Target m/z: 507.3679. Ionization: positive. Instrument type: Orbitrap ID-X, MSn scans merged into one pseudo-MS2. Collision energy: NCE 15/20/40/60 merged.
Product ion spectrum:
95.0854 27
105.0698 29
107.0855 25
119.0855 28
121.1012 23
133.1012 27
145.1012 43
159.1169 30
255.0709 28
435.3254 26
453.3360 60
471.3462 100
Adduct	[M+H]+
Formula	C30H50O6
Rdbe	6
Np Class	Terpenoids; Triterpenoids; Oleanane triterpenoids
Groups	alcohol
Smiles	C12CC(C)(C)C(O)C(O)C1(CO)C(O)CC1(C)C2=CCC2C3(C)CCC(O)C(C)(CO)C3CCC21C
Reported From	Gymnema sylvestre, Camellia sasanqua, Camellia oleifera and others
